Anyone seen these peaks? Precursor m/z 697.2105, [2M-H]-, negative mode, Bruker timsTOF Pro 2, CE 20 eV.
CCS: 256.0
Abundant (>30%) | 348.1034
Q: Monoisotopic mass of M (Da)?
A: 349.1096
Q: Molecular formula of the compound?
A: C16H19N3O4S
Q: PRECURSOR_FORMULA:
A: C32H37N6O8S2-
Q: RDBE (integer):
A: 9
